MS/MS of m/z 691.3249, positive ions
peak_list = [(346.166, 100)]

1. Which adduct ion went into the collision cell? [2M+H]+
2. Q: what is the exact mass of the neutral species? 345.1590
3. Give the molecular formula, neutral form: C20H19N5O
4. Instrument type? Bruker timsTOF Pro 2
5. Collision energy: 20 eV
6. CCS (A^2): 249.8
